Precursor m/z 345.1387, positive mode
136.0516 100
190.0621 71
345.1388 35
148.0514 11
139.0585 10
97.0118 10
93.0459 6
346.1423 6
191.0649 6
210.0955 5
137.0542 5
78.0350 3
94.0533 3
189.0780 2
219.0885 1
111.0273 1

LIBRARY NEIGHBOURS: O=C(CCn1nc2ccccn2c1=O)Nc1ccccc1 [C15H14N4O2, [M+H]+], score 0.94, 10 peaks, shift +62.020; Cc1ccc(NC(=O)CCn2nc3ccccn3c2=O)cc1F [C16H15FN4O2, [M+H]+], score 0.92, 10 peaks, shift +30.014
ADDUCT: [M+H]+
FORMULA: C17H20N4O2S
FRAGMENTS: 210.0955 C11H16NOS+; 190.0621 C9H8N3O2+; 148.0514 C7H6N3O+; 139.0585 C8H11S+; 136.0516 C6H6N3O+
SMILES: CC(C)(CNC(=O)CCn1nc2ccccn2c1=O)c1cccs1
INSTRUMENT: Bruker timsTOF Pro 2
COLLISION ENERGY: 20/40/60 eV combined
CCS: 182.1
